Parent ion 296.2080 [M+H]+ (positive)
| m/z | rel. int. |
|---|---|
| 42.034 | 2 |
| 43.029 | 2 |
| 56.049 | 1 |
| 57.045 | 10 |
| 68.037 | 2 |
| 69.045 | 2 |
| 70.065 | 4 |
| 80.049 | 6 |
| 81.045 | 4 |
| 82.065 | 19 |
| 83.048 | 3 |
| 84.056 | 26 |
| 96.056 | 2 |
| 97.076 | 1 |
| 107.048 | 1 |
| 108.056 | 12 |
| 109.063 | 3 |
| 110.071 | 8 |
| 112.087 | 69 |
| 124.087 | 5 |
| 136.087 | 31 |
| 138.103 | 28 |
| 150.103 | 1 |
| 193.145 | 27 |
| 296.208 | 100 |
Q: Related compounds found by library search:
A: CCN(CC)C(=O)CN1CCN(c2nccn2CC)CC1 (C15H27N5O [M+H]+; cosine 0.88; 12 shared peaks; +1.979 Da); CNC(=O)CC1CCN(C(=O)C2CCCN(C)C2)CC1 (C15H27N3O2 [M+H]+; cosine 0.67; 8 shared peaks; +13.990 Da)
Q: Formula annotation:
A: C14H25N5O2
Q: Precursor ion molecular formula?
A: C14H26N5O2+
Q: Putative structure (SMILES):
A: c1(N2CCN(CC(=O)NCCOC)CC2)nccn1CC
Q: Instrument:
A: Orbitrap ID-X, MSn scans merged into one pseudo-MS2
Q: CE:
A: NCE 20/40/45/60 merged
